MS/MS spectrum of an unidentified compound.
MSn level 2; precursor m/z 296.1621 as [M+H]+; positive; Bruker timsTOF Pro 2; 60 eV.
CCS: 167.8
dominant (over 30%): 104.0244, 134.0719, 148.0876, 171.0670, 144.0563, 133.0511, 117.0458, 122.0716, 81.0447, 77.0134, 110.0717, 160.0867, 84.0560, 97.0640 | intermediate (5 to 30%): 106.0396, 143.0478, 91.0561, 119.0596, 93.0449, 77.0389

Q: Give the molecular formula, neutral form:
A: C15H17N7
Q: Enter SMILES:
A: [nH]1nc(C)nc1C1CN(c2ccnc(C#N)n2)CC1C1CC1
Q: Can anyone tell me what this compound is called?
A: rac-4-[(3R,4R)-3-cyclopropyl-4-(3-methyl-1H-1,2,4-triazol-5-yl)pyrrolidin-1-yl]pyrimidine-2-carbonitrile
